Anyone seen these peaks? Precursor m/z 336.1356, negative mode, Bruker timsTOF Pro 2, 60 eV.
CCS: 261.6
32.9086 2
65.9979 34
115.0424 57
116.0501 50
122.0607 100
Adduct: [M-H]-
Neutral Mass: 337.1426
Formula: C19H19N3O3
Fragments: 122.0607 C7H8NO-; 116.0501 C8H6N-; 115.0424 C8H5N-
Smiles: Cc1cc(C)c(CNC(=O)c2c(-c3ccccc3)noc2C)c(=O)[nH]1
